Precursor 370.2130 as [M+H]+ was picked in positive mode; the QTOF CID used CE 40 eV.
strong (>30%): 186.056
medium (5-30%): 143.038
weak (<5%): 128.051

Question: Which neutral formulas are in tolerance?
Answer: C21H27N3O3 (+1.3 ppm), C14H32FN5OS2 (+6.8 ppm), C13H28FN5O6 (+9.1 ppm); 46 CHNOPSFCl formulas within 10 ppm
Question: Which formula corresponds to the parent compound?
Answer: C21H27N3O3
Question: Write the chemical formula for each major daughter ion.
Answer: 186.056 C11H8NO2+, 143.038 C9H5NO+
Question: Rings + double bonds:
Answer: 10
Question: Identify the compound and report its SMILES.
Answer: COc1cnc2ccccc2c1C(=O)N1CCC(N2CCCOCC2)CC1
